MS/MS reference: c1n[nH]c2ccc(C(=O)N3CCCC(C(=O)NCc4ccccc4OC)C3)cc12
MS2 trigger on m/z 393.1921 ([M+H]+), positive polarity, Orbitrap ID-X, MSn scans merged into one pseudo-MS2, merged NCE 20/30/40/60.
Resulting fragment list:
<m_z>91.054 145.040 65.038 121.065 90.034 63.023 109.065 145.051</m_z>
<i>100.0 86.7 64.2 57.6 46.6 22.9 21.5 19.8</i>
